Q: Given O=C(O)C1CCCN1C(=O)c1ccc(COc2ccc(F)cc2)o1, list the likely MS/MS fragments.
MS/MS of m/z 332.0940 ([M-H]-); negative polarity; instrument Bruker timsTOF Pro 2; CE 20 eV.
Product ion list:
TALL | 111.0256 [C6H4FO-] / 332.0948 [C17H15FNO5-]
MEDIUM | 108.0220 [C6H4O2-] / 176.0715 [C10H10NO2-] / 177.0793 [C10H11NO2-] / 221.0693 [C11H11NO4-] / 288.1046 [C16H15FNO3-]
SHORT | 164.0720 [C9H10NO2-] / 220.0611 [C11H10NO4-]
Ion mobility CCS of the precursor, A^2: 173.5
